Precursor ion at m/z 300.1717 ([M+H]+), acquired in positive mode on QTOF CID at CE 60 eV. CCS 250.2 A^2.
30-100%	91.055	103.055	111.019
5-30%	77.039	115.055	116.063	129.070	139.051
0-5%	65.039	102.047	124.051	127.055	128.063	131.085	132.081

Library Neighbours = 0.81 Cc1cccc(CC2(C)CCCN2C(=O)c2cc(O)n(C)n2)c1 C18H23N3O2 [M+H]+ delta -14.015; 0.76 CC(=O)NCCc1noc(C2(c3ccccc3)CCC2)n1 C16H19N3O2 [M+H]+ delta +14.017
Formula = C17H21N3O2
Fragments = 111.019 C4H3N2O2+, 103.055 C8H7+, 91.055 C7H7+
Smiles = CCOc1cc(C(=O)N(C)CC2(c3ccccc3)CC2)n[nH]1
Name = 5-ethoxy-N-methyl-N-[(1-phenylcyclopropyl)methyl]-1H-pyrazole-3-carboxamide
